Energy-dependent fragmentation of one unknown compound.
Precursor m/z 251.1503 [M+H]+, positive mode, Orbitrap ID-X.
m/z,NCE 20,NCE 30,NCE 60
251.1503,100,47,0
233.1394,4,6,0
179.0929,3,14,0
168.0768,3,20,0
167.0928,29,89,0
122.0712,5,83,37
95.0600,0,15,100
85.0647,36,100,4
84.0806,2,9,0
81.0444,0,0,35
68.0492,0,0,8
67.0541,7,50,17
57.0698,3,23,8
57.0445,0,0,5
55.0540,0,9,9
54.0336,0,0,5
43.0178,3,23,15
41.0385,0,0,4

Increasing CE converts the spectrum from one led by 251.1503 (C12H19N4O2+) to one led by 95.0600 (C5H7N2+).
{"formula": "C12H18N4O2", "smiles": "CNc1nc(C)cc(C(=O)NCC2CCCO2)n1"}
